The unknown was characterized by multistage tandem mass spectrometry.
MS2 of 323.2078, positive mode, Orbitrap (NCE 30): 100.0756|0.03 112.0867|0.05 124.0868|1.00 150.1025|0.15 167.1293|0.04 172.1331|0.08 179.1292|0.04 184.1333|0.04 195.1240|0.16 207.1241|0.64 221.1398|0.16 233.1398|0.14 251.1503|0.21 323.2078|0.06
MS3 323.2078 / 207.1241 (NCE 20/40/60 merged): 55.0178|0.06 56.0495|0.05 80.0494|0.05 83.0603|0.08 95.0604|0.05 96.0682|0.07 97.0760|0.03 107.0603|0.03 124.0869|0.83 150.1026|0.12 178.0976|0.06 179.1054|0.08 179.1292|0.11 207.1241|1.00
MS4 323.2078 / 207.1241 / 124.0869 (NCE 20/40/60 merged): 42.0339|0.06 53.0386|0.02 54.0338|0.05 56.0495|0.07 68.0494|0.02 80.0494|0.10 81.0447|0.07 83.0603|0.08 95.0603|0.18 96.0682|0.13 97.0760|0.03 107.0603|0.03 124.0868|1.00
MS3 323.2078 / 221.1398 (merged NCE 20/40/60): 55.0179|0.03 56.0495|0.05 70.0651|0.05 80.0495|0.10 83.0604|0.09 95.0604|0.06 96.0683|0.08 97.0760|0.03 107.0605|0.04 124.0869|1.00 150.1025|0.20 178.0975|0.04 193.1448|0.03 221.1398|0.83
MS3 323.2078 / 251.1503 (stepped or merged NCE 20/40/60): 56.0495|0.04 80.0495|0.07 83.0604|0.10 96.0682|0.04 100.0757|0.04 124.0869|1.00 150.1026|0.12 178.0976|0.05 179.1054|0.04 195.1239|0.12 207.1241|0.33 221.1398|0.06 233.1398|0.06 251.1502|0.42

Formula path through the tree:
C16H27N4O3+, minus C6H12O2 gives C10H15N4O+, minus C4H5NO gives C6H10N3+
C16H27N4O3+, minus C5H10O2 gives C11H17N4O+
C16H27N4O3+, minus C4H8O gives C12H19N4O2+
Which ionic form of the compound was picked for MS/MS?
[M+H]+
What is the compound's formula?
C16H26N4O3
Structure, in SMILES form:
Cc1cc(N2CCC(N3CC(CO)OC(C)(C)C3)C2=O)n(C)n1
